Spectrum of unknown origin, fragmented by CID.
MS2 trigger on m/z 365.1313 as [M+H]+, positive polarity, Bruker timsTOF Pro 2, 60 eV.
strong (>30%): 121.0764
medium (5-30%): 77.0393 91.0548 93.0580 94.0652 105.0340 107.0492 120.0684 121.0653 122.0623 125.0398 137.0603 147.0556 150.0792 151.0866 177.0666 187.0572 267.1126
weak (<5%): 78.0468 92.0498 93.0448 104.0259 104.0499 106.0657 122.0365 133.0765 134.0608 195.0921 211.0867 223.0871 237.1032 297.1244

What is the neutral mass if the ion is [M+H]+? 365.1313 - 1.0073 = 364.1240 Da.
Mass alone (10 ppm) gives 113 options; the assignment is C18H18F2N2O4, error +1.5 ppm, RDBE 10.
Working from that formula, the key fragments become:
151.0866 C8H11N2O+, loss of C10H8F2O3
150.0792 C8H10N2O+, loss of C10H9F2O3
147.0556 C8H7N2O+, loss of C10H12F2O3
121.0764 C7H9N2+, loss of C11H10F2O4
120.0684 C7H8N2+, loss of C11H11F2O4
These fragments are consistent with 2-[3-(difluoromethoxy)-4-methoxyphenyl]-N-{5H,7H,8H-pyrano[4,3-b]pyridin-3-yl}acetamide, C18H18F2N2O4 (COc1ccc(CC(=O)Nc2cnc3c(c2)COCC3)cc1OC(F)F).
